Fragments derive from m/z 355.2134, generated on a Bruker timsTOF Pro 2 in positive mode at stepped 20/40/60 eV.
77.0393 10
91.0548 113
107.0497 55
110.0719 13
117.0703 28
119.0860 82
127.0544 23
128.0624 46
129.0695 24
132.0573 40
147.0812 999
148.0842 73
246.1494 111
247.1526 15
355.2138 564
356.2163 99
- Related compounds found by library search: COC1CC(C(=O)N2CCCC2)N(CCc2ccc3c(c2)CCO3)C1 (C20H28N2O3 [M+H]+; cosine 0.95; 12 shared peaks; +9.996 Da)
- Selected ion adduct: [M+H]+
- Neutral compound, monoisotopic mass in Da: 354.2056
- Suggest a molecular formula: C20H26N4O2
- Precursor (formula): C20H27N4O2+
- Which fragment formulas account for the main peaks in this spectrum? 246.1494 C15H20NO2+, 147.0812 C10H11O+, 132.0573 C7H6N3+, 128.0624 C10H8+, 119.0860 C9H11+, 107.0497 C7H7O+, 91.0548 C7H7+
- Hallmark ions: 107.0497 = hydroxybenzyl, 91.0548 = benzyl/tropylium
- Substructures: methoxy, tertiary amine, benzene ring, pyrrolidine
- SMILES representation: COC1CC(c2nc(C3CC3)n[nH]2)N(CCc2ccc3c(c2)CCO3)C1
